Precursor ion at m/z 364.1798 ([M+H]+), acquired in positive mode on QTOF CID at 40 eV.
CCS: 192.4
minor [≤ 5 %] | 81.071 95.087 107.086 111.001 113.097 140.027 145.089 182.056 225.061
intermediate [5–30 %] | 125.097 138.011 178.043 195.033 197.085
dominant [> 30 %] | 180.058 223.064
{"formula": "C19H26ClN3O2", "smiles": "C=C(C)C1OCCC1CNC(=O)NC1CCN(c2cccc(Cl)c2)C1"}
